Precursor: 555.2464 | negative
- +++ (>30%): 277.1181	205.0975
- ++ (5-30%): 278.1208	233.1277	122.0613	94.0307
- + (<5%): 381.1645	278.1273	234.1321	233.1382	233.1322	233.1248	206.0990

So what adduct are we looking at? [2M-H]-. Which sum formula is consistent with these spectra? C14H18N2O4. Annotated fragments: 277.1181 C14H17N2O4-; 205.0975 C11H13N2O2-; 94.0307 C5H4NO-. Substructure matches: carboxylic acid, amide, pyridine, piperidine. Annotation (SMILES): CCOc1ncccc1C(=O)N1CCCC(C(=O)O)C1. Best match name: 1-(2-ethoxypyridine-3-carbonyl)piperidine-3-carboxylic acid. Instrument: Bruker timsTOF Pro 2. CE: 20/40/60 eV combined. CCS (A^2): 230.7.
